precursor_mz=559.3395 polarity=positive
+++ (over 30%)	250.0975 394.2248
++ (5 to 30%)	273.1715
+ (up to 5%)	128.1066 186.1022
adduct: [M+H]+
neutral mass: 558.3318
formula: C32H42N6O3
precursor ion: C32H43N6O3+
fragments: 394.2248 C22H28N5O2+, 273.1715 C15H21N4O+, 250.0975 C15H12N3O+
smiles: Cc1ccc(CCCO)c(NCc2ccc3nc(NCCCN4CCOCC4)n(Cc4nc(C)ccc4O)c3c2)c1
instrument: Orbitrap ID-X
collision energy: NCE 30
